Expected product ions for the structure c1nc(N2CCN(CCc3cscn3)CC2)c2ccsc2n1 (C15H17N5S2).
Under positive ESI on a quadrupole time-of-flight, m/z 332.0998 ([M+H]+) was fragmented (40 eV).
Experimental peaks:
178.0439:100 204.0594:25 112.0221:9 135.0018:5 155.0644:3 151.0329:2
CCS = 177.6
